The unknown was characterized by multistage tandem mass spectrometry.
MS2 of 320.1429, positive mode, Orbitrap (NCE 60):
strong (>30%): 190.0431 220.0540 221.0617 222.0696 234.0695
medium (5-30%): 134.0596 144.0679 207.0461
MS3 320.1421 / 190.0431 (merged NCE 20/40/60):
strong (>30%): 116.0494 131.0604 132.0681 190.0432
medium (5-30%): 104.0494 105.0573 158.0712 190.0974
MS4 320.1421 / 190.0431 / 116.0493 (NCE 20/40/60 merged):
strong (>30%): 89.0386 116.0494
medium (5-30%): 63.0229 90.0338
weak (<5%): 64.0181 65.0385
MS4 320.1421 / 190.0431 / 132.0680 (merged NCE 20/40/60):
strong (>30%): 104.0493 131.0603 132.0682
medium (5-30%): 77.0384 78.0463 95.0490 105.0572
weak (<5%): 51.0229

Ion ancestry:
C16H22N3O2S+, minus C7H14O2 gives C9H8N3S+
Adduct: [M+H]+
Formula: C16H21N3O2S
Name: 1-{[5-(2-methoxyphenyl)-4-methyl-4H-1,2,4-triazol-3-yl]sulfanyl}-3,3-dimethylbutan-2-one
Smiles: COc1ccccc1-c1nnc(SCC(=O)C(C)(C)C)n1C
